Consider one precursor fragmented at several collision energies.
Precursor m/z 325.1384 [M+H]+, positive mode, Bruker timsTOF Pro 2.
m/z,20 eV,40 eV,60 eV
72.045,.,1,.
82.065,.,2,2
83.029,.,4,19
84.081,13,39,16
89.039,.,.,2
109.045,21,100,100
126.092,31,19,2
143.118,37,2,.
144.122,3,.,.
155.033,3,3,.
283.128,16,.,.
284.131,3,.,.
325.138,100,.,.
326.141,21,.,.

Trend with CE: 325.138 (C16H22FN2O2S+) dominant early, 109.045 (C7H6F+) dominant late.
Can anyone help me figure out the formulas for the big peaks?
283.128 C14H20FN2OS+; 143.118 C7H15N2O+; 126.092 C7H12NO+; 109.045 C7H6F+; 84.081 C5H10N+
Give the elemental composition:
C16H21FN2O2S
Output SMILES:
CC(=O)N1CCC(NC(=O)CSCc2cccc(F)c2)CC1
